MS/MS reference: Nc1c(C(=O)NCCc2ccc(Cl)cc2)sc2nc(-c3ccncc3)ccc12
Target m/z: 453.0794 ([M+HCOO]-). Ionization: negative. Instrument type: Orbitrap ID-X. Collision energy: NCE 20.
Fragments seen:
+++ (>30%): [226.044 407.073 [C21H16ClN4OS-]]
++ (5-30%): [269.049]
